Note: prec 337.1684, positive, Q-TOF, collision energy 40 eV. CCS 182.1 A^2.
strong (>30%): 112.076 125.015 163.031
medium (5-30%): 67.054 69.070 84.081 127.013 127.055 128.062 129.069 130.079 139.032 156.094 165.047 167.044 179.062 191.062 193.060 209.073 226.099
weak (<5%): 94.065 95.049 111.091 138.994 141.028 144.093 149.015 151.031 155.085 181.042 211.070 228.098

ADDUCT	[M+H]+
FORMULA	C18H25ClN2O2
GROUPS	amide; primary amine; benzene ring; aryl chloride
SMILES	NC1CCC(C(=O)NCC2(c3ccccc3Cl)CCOCC2)C1
